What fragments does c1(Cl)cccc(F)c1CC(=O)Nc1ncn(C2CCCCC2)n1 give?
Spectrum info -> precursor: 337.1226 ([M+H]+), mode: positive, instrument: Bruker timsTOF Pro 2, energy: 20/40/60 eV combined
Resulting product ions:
85.052 (39, C2H5N4+), 143.006 (30, C7H5ClF+), 237.035 (13, C10H7ClFN4+), 255.045 (100, C10H9ClFN4O+), 337.124 (66, C16H19ClFN4O+)
CCS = 180.5
